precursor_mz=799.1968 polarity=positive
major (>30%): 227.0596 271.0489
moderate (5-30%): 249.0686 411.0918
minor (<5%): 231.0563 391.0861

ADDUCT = [2M+Na]+
FORMULA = C20H15F3N2O3
FRAGMENTS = 271.0489 C12H9FN2NaO3+, 231.0563 C12H8FN2O2+, 227.0596 C11H9FN2NaO+
SMILES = c1ccc(F)c(C(C)OC(=O)c2nn(-c3ccccc3F)c(C)cc2=O)c1F
INSTRUMENT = Bruker timsTOF Pro 2
COLLISION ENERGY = 60 eV
CCS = 278.0
